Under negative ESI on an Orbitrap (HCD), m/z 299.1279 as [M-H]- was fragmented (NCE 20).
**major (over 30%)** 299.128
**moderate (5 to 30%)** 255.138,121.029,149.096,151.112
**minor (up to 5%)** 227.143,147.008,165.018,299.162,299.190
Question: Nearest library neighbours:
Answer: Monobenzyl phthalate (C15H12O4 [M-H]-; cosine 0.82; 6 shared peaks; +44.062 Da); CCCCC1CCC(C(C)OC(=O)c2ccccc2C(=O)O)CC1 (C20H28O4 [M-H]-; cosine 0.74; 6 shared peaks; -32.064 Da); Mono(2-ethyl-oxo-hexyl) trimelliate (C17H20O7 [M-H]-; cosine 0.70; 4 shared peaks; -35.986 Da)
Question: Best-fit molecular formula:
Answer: C18H20O4
Question: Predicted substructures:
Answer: carboxylic acid; ester; benzene ring
Question: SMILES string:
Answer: O=C(O)c1ccccc1C(=O)OC1CC2CC1C1CCCC21
